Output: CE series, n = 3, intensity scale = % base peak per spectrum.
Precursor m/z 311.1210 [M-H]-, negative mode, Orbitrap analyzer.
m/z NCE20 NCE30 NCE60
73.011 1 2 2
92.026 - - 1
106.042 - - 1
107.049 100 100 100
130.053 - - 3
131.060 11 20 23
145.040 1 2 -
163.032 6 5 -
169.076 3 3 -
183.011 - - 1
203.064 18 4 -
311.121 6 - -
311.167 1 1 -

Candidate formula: C18H20N2OS. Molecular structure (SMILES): Cc1cccc(OCCCSCc2nc3ccccc3[nH]2)c1.
